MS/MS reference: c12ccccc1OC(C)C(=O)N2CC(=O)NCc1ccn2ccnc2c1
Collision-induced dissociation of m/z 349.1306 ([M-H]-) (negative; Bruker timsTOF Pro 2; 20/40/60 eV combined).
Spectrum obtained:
strong (>30%): 162.0568 349.1304
medium (5-30%): 108.0448 118.0303 120.0455 134.0614 144.0449 200.0828
